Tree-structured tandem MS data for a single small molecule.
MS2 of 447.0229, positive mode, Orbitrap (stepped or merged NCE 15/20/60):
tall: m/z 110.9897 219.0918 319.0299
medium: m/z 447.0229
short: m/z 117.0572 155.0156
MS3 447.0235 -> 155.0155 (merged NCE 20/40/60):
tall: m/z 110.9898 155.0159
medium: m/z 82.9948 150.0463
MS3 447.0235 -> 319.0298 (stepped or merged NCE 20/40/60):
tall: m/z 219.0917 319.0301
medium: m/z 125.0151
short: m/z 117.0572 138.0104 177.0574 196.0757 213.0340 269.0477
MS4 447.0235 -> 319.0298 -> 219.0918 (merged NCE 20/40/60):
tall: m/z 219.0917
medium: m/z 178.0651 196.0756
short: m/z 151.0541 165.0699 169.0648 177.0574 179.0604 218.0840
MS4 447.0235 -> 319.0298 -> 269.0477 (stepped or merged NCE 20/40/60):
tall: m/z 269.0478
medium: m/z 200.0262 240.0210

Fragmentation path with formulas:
C20H16ClN2O4S2+ -(C13H9ClN2O2S)-> C7H7O2S+
C20H16ClN2O4S2+ -(C5H4O2S)-> C15H12ClN2O2S+ -(ClHO2S)-> C15H11N2+
C20H16ClN2O4S2+ -(C5H4O2S)-> C15H12ClN2O2S+ -(H2OS)-> C15H10ClN2O+
Adduct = [M+H]+
Formula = C20H15ClN2O4S2
Smiles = O=C(OCCN(C1=NS(=O)(=O)c2ccccc21)c1ccc(Cl)cc1)c1cccs1
Name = 2-[4-chloro(1,1-dioxido-1,2-benzisothiazol-3-yl)anilino]ethyl 2-thiophenecarboxylate
